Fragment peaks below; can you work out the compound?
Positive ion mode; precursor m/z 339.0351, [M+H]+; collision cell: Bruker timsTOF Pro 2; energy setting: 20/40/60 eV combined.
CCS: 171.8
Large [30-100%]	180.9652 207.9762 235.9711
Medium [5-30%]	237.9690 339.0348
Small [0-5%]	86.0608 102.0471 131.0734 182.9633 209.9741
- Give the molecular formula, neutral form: C14H15BrN2O3
- Present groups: amide; alcohol; benzene ring; indole; aryl bromide
- Proposed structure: Cc1ccc(Br)c2[nH]c(C(=O)NC3COCC3O)cc12
